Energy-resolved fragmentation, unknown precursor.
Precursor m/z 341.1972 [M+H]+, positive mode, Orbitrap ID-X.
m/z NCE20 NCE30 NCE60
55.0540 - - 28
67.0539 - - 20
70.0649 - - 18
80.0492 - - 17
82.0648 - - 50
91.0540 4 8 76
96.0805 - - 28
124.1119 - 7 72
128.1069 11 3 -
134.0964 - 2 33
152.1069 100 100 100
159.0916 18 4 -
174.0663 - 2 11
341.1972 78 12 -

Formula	C19H24N4O2
Smiles	CNC(=O)c1cc2cc(NC(=O)C3CCN(C4CC4)CC3)ccc2[nH]1
